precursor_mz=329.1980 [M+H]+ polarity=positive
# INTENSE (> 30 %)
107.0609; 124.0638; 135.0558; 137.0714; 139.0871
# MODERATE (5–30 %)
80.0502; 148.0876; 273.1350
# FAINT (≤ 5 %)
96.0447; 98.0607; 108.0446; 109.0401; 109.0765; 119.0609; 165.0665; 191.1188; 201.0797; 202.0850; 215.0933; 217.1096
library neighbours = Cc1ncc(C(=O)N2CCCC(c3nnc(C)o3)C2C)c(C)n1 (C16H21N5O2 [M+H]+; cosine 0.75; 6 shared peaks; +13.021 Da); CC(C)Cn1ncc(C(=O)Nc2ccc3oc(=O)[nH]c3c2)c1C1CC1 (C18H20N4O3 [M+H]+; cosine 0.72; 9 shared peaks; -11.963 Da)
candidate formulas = C13H27F3N4S (-0.4 ppm), C18H24N4O2 (+2.4 ppm), C14H30ClFN2O3 (-6.6 ppm), C23H24N2 (-9.8 ppm); 30 CHNOPSFCl formulas within 10 ppm
formula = C18H24N4O2
smiles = CCC(C)n1ncc(C(=O)N(C)c2ccc(OC)nc2)c1C1CC1
instrument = Bruker timsTOF Pro 2
collision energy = 40 eV
ccs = 178.5
